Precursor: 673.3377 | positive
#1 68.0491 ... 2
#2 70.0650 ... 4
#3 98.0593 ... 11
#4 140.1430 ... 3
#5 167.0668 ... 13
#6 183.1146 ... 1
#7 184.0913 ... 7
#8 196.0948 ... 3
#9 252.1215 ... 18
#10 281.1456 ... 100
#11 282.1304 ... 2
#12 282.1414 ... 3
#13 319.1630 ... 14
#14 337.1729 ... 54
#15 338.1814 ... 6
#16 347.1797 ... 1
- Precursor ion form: [2M+H]+
- Predicted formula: C18H22F2N2O2
- What's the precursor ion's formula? C36H45F4N4O4+
- What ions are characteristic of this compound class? 70.0650 = pyrrolinium (proline/pyrrolidine immonium)
- Annotated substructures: amide; benzene ring; pyrrolidine; aryl fluoride
- Structure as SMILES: CCC(=O)N1CCC(C(=O)N2CCCC2c2ccc(F)c(F)c2)C1
- Which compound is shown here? 1-{3-[2-(3,4-difluorophenyl)pyrrolidine-1-carbonyl]pyrrolidin-1-yl}propan-1-one
- Instrument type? Bruker timsTOF Pro 2
- Which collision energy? 60 eV
- Collision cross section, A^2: 259.9
